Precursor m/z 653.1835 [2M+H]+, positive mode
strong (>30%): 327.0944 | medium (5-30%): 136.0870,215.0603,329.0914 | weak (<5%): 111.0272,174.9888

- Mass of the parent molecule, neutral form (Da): 326.0871
- Based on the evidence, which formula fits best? C13H18N4O2S2
- What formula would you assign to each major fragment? 327.0944 C13H19N4O2S2+; 174.9888 C6H7O2S2+; 136.0870 C7H10N3+
- SMILES: Cc1cc(S(=O)(=O)NCc2nnc(C)n2C2CC2)sc1C
- Which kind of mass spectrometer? Bruker timsTOF Pro 2
- Collision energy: 20/40/60 eV combined
- Collision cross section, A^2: 249.4
